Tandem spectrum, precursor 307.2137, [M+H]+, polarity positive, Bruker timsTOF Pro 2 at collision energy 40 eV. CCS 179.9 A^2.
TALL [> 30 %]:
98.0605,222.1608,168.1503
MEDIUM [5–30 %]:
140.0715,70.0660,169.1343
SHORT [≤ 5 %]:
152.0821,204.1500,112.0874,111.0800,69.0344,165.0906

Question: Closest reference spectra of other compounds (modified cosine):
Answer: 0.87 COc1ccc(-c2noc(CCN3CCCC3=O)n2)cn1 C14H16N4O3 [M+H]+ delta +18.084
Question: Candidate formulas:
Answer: C13H27FN4O3 (-1.0 ppm), C16H26N4O2 (+2.8 ppm), C15H31ClN2O2 (-3.2 ppm), C16H34OS2 (+4.3 ppm); 11 CHNOPSFCl formulas within 10 ppm
Question: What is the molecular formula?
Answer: C16H26N4O2
Question: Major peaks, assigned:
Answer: 222.1608 C12H20N3O+, 204.1500 C12H18N3+, 168.1503 C9H18N3+, 152.0821 C7H10N3O+, 140.0715 C7H10NO2+, 112.0874 C5H10N3+, 98.0605 C5H8NO+, 70.0660 C4H8N+
Question: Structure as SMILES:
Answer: Cn1nc(CC(C)(C)C)cc1NC(=O)CCN1CCCC1=O
